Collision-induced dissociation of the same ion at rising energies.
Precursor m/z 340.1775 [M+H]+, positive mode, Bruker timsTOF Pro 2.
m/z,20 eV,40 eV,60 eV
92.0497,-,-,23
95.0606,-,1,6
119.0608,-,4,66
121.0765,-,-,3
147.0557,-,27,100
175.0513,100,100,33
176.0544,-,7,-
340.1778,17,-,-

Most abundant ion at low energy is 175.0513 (C9H7N2O2+); at high energy it is 147.0557 (C8H7N2O+).
Neutral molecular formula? C18H21N5O2. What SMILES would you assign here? c12cc(C(=O)N3CCC(c4ccnn4C)CC3)ccc1n(C)c(=O)[nH]2.
